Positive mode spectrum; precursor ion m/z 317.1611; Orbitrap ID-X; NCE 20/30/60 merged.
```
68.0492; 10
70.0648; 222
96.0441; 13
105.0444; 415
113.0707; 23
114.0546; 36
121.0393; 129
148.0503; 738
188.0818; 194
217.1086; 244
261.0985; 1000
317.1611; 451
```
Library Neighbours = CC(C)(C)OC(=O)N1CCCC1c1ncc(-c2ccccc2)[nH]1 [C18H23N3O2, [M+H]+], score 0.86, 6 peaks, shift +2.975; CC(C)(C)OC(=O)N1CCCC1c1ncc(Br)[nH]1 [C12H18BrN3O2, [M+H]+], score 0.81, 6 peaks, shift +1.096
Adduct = [M+H]+
Candidate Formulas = C8H22ClFN8O2 (0.0 ppm), C16H20N4O3 (+0.9 ppm), C16H28O2S2 (+2.4 ppm), C13H24ClF3N2O (+2.8 ppm); 18 CHNOPSFCl formulas within 5 ppm
Formula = C16H20N4O3
Fragments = 261.0985 C12H13N4O3+, 217.1086 C11H13N4O+, 148.0503 C7H6N3O+, 105.0444 C6H5N2+, 70.0648 C4H8N+
Diagnostic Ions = 70.0648 = pyrrolinium (proline/pyrrolidine immonium)
Smiles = CC(C)(C)OC(=O)N1CCCC1c1nc(-c2ccncc2)no1
